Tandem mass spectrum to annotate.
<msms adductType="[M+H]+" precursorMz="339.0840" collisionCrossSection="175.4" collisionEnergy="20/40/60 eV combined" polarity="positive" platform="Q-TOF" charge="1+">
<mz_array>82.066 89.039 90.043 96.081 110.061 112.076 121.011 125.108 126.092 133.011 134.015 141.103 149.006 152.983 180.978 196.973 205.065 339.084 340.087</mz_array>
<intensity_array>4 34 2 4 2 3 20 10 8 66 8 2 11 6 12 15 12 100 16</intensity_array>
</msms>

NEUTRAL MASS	338.0759
PRECURSOR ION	C15H19N2O3S2+
FRAGMENTS	196.973 C8H5O2S2+; 180.978 C8H5OS2+; 133.011 C8H5S+
FORMULA	C15H18N2O3S2
RDBE	8
GROUPS	lactam, sulfonamide, benzene ring, thiophene
SMILES	CN1CCC(CNS(=O)(=O)c2cc3ccccc3s2)CC1=O
